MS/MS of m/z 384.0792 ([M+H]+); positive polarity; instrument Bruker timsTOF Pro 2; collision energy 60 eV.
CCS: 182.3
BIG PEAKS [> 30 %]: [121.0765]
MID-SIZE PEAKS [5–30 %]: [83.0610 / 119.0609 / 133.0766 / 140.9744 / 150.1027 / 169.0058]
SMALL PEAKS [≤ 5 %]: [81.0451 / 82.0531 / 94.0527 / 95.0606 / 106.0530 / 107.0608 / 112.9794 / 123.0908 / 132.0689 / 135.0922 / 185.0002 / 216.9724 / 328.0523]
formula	C16H18ClN3O4S
smiles	O=S(=O)(NCC1CCn2ccnc2C1)c1cc2c(cc1Cl)OCCO2
